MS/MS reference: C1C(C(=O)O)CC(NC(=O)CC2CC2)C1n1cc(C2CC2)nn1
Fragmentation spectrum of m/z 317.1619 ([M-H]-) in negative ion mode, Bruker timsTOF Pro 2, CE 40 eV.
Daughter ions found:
(80.0500, 3) [C5H6N-];
(81.0456, 2);
(97.0767, 4);
(98.0607, 65) [C5H8NO-];
(108.0561, 100) [C5H6N3-];
(121.0777, 5) [C7H9N2-];
(126.0565, 2) [C6H8NO2-];
(163.1238, 74);
(200.0820, 3) [C11H10N3O-];
(207.1133, 17);
(235.1199, 15) [C11H15N4O2-]
